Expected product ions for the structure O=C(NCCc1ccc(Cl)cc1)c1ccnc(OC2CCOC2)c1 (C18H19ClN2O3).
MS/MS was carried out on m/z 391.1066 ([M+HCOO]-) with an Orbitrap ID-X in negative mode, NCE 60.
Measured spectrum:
134.060 46
125.016 497
109.016 45
96.008 56
94.029 870
93.021 324
44.998 999
41.998 331
